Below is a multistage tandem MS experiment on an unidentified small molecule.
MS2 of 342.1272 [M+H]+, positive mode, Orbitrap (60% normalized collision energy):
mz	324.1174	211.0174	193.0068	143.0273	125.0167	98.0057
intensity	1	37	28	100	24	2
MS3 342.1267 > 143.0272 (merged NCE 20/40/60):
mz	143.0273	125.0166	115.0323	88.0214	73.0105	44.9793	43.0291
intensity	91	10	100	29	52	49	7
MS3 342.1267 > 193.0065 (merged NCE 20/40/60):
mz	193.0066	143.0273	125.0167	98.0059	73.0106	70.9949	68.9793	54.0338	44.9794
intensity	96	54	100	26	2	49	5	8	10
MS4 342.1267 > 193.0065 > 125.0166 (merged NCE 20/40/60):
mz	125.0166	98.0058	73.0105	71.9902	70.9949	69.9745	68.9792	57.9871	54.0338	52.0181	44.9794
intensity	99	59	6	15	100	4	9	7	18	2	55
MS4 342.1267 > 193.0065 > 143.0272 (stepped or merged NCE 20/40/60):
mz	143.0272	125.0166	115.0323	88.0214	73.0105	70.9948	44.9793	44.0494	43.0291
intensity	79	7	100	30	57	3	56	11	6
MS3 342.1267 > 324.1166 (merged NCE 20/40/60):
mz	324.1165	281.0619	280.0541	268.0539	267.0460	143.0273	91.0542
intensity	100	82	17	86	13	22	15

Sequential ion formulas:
C18H20N3O2S+ -(C10H15N)-> C8H5N2O2S+ -(C3O2)-> C5H5N2S+
C18H20N3O2S+ -(H2O)-> C18H18N3OS+
Q: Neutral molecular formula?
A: C18H19N3O2S
Q: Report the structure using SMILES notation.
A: CCCCc1ccc(NC(=O)c2cnc3scc(C)n3c2=O)cc1
